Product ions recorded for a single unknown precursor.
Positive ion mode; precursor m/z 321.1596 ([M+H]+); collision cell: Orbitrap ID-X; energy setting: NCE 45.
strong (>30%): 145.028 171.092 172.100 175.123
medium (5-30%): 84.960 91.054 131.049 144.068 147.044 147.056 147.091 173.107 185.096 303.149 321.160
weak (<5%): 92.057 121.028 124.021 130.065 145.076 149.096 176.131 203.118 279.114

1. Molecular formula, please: C20H20N2O2
2. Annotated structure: C1CCCN(c2ccccc2NC(=O)c2cc3ccccc3o2)C1
